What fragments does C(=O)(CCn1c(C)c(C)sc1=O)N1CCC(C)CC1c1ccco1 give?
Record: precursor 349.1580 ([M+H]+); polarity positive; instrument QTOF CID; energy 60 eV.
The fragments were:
over 30%: 114.0377 [C5H8NS+] 130.0325 [C5H8NOS+]. 5 to 30%: 81.0342 [C5H5O+] 87.0270 142.0328 [C6H8NOS+]. up to 5%: 77.0393 [C6H5+] 91.0549 [C7H7+] 98.0972 [C6H12N+].
